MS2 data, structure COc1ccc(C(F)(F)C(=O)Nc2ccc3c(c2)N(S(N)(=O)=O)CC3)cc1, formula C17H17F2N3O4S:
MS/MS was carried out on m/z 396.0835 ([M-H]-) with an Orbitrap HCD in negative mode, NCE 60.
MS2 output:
mz,intensity,formula
63.9619,30,O2S-
77.9649,999,NO2S-
78.9728,66,HNO2S-
79.9806,25,H2NO2S-
108.0211,33,
142.0229,53,
157.0399,72,
159.0556,118,C9H7N2O-
262.0743,26,
